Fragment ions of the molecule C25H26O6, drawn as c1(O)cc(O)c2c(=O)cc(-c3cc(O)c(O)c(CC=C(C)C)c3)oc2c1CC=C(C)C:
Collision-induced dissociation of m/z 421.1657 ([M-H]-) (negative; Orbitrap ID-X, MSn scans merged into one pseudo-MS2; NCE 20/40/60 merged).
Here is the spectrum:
146.0373 44
147.0452 17
161.0243 7
163.0035 10
201.0919 48
309.0400 18
310.0480 6
311.0557 44
323.0557 23
365.1025 8
366.1103 15
421.1653 100
